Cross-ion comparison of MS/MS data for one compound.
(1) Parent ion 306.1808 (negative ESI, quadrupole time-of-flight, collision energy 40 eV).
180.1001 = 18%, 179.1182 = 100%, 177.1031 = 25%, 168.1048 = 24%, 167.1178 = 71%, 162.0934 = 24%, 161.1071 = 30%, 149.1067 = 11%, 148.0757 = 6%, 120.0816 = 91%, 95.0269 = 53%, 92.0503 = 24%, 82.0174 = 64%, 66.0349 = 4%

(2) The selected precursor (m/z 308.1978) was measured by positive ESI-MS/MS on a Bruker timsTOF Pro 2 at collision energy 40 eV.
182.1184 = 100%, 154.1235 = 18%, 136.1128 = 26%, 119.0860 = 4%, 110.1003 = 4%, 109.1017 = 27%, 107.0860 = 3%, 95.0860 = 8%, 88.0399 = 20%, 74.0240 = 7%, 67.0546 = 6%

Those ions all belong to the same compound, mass 307.1881 from 306.1808 as [M-H]-; 307.1905 from 308.1978 as [M+H]+.
Q: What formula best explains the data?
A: C16H25N3O3
Q: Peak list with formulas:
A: from the [M+H]+ precursor, 182.1184 C10H16NO2+; 154.1235 C9H16NO+; 136.1128 C9H14N+; 109.1017 C8H13+; 88.0399 C3H6NO2+
Q: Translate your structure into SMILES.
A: CC(C)Cc1noc(CN2C(C(=O)O)CC3CCCCC32)n1
